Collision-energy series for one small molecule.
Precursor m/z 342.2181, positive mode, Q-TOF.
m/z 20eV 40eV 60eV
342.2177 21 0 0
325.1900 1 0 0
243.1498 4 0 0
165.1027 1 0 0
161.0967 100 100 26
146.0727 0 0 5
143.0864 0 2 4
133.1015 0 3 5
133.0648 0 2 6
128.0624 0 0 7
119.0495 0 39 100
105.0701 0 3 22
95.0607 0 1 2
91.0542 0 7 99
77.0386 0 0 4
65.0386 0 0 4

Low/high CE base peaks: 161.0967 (C11H13O+) / 119.0495 (C8H7O+).
Adduct: [M+H]+
Formula: C20H27N3O2
Smiles: Cn1cc(C2OCCCC2NCc2cccc3c2OC(C)(C)C3)cn1
